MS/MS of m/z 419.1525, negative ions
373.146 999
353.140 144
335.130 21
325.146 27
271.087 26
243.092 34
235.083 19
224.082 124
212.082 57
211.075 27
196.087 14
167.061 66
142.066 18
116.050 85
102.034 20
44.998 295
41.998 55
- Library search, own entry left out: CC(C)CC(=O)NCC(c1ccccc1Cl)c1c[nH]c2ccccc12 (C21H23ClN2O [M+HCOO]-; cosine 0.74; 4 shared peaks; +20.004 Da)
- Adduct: [M+HCOO]-
- Monoisotopic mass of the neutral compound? 374.1543
- Formulas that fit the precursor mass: C22H19FN4O (0.0 ppm), C14H21ClF2N8 (-0.7 ppm), C17H19F5N4 (+3.5 ppm); 53 CHNOPSFCl formulas within 5 ppm
- Formula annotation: C22H19FN4O
- Which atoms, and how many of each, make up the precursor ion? C23H20FN4O3-
- Suggested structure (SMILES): Cn1ccnc1C(NC(=O)C1CC1c1ccc(C#N)cc1)c1ccccc1F
- MS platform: Orbitrap ID-X
- Energy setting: 20% (normalized)
